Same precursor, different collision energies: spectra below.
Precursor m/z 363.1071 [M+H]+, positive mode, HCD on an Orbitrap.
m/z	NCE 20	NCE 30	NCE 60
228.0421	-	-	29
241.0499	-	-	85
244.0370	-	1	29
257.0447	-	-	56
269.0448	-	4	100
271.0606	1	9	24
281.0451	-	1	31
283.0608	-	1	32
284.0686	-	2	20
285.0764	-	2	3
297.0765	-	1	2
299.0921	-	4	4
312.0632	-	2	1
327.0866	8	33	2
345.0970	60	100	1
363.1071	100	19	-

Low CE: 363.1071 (C18H19O8+) most intense. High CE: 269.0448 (C15H9O5+) most intense.
Question: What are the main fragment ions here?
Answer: 345.0970 C18H17O7+, 327.0866 C18H15O6+, 284.0686 C16H12O5+, 283.0608 C16H11O5+, 281.0451 C16H9O5+, 271.0606 C15H11O5+, 269.0448 C15H9O5+, 257.0447 C14H9O5+
Question: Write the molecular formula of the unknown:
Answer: C18H18O8
Question: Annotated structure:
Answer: COc1cc(O)c(C(CO)C(O)CO)c2oc3cccc(O)c3c(=O)c12
Question: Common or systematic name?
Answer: Secosterigmatocystin
